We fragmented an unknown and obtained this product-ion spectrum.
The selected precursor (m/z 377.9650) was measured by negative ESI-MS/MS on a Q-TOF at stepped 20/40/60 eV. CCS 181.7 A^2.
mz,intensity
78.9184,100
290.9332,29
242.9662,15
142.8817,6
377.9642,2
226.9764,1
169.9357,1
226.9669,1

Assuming [M-H]-, subtracting the adduct gives 377.9650 + 1.0073 = 378.9723 Da for the neutral.
The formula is C12H14BrNO6S (-0.6 ppm, RDBE 6).
So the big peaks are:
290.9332 C9H8BrO4S-, loss of C3H5NO2
78.9184 Br-, loss of C12H13NO6S; bromide
Which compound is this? 2-[N-methyl-2-bromo-4-(ethoxycarbonyl)benzenesulfonamido]acetic acid, C12H14BrNO6S, SMILES CCOC(=O)c1ccc(S(=O)(=O)N(C)CC(=O)O)c(Br)c1.
